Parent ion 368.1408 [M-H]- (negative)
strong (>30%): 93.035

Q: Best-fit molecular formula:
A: C23H19N3O2
Q: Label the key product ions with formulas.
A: 93.035 C6H5O-
Q: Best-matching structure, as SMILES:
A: O=C(NCCOc1ccccc1)c1cc(-c2ccncc2)nc2ccccc12
Q: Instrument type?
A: Bruker timsTOF Pro 2
Q: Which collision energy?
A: stepped 20/40/60 eV
Q: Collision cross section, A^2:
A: 197.4
